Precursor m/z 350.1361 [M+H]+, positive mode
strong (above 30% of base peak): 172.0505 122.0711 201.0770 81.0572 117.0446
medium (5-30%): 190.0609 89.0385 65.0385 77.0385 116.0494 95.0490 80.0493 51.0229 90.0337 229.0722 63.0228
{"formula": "C17H15N7O2", "fragments": "201.0770 C10H9N4O+; 172.0505 C9H6N3O+; 122.0711 C6H8N3+", "groups": "amide; benzene ring", "smiles": "Cn1cccc1-c1noc(CNC(=O)c2cnn(-c3ccccc3)n2)n1", "instrument": "Orbitrap ID-X, MSn scans merged into one pseudo-MS2", "collision_energy": "NCE 20/30/40/60 merged"}
